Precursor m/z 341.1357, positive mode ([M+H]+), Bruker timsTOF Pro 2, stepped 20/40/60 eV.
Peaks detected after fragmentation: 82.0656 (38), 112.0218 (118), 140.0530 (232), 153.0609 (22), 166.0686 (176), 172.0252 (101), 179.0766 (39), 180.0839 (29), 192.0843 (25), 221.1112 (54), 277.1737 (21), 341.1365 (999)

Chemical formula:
C16H24N2O2S2
Give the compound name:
2-[1-(2-methylprop-2-ene-1-sulfonyl)piperidin-4-yl]-4,5,6,7-tetrahydro-1,3-benzothiazole
Connectivity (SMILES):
C=C(C)CS(=O)(=O)N1CCC(c2nc3c(s2)CCCC3)CC1
